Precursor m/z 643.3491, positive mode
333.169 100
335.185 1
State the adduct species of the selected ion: [2M+Na]+
Neutral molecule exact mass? 310.1794
Empirical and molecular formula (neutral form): C18H22N4O
Instrument: Bruker timsTOF Pro 2
Energy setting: 40 eV
Collision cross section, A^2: 269.1
